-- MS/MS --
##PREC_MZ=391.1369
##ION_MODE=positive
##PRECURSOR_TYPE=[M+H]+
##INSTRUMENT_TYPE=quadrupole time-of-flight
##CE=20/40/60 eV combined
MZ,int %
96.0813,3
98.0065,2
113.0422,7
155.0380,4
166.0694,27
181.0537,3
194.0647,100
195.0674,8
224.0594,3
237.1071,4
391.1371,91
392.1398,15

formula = C19H23ClN4OS
name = 1-(5-chloropyridin-2-yl)-4-(2-cyclopentyl-4-methyl-1,3-thiazole-5-carbonyl)piperazine
smiles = Cc1nc(C2CCCC2)sc1C(=O)N1CCN(c2ccc(Cl)cn2)CC1
